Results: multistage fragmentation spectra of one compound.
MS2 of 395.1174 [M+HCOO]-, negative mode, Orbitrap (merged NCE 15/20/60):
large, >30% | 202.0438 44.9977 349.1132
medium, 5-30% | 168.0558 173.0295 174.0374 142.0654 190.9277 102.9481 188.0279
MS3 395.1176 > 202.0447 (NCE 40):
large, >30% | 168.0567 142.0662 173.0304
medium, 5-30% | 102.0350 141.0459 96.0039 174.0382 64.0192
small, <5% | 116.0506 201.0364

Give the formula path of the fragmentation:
C20H19N4O3S- -(C10H11NO3)-> C10H8N3S-
{"formula": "C19H18N4OS", "smiles": "Cc1ccc(CNC(=O)CSc2ccc(-c3ccncc3)nn2)cc1"}
